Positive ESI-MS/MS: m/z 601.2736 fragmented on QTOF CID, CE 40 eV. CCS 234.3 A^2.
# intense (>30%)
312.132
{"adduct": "[2M+Na]+", "neutral_mass": "289.1426", "formula": "C15H19N3O3", "fragments": "312.132 C15H19N3NaO3+"}
